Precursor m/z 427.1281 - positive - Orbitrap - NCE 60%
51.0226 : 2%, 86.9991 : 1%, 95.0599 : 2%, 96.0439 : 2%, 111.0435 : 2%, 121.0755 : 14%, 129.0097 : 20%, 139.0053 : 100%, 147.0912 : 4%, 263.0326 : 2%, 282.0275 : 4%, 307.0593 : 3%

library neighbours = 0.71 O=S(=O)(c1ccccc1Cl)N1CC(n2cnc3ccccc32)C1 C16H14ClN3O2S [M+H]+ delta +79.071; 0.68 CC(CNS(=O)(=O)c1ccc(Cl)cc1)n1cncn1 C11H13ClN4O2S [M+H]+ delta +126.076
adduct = [M+H]+
neutral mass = 426.1207
candidate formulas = C20H19ClN6O3 (+0.3 ppm), C17H26Cl2F2N4S (-3.5 ppm), C22H19FN2O6 (-4.4 ppm); 128 CHNOPSFCl formulas within 5 ppm
formula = C20H19ClN6O3
fragments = 307.0593 C13H12ClN4O3+; 147.0912 C9H11N2+; 121.0755 C7H9N2+
rdbe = 14
smiles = Cn1c(=O)c(C(=O)N2CCN(c3ccccn3)CC2)nn(-c2ccc(Cl)cc2)c1=O
